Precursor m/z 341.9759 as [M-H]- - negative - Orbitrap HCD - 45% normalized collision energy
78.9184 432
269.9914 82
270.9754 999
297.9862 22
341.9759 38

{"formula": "C16H10BrNO3", "fragments": "270.9754 C14H8BrO-, 269.9914 C14H9BrN-, 78.9184 Br-", "diagnostic_ions": "78.9184 = bromide", "groups": "imide, benzene ring, aryl bromide", "smiles": "O=C1NC(=O)C(c2ccc(-c3ccc(Br)cc3)cc2)=C1O"}
